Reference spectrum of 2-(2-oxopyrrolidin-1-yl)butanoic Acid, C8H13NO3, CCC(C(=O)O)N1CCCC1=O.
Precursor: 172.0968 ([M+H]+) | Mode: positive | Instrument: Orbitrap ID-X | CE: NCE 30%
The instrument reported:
High (> 30 %): [126.0908 [C7H12NO+]]
Mid (5–30 %): [69.0331 [C4H5O+]]
Low (≤ 5 %): [55.0539 [C4H7+],58.0648 [C3H8N+],98.0960 [C6H12N+]]
